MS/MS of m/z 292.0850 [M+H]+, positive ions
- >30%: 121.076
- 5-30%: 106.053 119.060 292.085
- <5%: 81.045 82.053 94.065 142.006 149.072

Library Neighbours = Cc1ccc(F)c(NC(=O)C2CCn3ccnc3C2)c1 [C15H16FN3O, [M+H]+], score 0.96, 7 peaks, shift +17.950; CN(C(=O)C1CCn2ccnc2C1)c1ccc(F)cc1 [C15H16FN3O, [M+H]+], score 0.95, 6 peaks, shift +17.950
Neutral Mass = 291.0775
Formula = C14H14ClN3O2
Rdbe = 9
Groups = amide; phenol; benzene ring; imidazole; aryl chloride
Name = N-(3-chloro-4-hydroxyphenyl)-5H,6H,7H,8H-imidazo[1,2-a]pyridine-7-carboxamide
Smiles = c1cn2c(n1)CC(C(=O)Nc1ccc(O)c(Cl)c1)CC2
Instrument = Bruker timsTOF Pro 2
Collision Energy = 40 eV
Ccs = 170.2
